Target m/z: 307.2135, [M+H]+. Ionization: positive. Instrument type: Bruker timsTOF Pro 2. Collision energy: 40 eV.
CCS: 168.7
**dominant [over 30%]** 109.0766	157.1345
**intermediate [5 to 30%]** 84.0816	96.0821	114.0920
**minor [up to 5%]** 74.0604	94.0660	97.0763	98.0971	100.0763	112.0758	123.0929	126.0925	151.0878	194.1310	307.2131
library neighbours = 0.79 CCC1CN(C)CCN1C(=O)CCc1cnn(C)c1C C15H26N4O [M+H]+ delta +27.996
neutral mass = 306.2056
candidate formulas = C16H26N4O2 (+2.1 ppm), C16H34OS2 (+3.6 ppm), C15H31ClN2O2 (-3.9 ppm), C9H23FN10O (+7.2 ppm); 11 CHNOPSFCl formulas within 10 ppm
formula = C16H26N4O2
fragments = 157.1345 C8H17N2O+; 114.0920 C6H12NO+; 109.0766 C6H9N2+; 96.0821 C6H10N+; 84.0816 C5H10N+
diagnostic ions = 100.0763 = methylene-morpholinium; 84.0816 = tetrahydropyridinium (piperidine type)
smiles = C1CC2OCCN(C(=O)CCc3cnn(C)c3C)C2CN1C
